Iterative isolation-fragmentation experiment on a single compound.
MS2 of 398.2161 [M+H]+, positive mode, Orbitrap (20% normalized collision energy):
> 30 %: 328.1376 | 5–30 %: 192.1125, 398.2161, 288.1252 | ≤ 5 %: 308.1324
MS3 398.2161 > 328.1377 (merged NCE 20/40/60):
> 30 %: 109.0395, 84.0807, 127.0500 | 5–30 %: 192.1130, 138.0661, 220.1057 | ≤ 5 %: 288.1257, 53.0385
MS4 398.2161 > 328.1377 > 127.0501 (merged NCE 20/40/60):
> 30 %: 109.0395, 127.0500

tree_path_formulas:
C19H27F3N5O+ -(C5H10)-> C14H17F3N5O+
1. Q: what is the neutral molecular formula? C19H26F3N5O
2. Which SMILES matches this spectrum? CCC(CC)n1nc(C)cc1C(=O)N1CCCC(n2ccc(C(F)(F)F)n2)C1
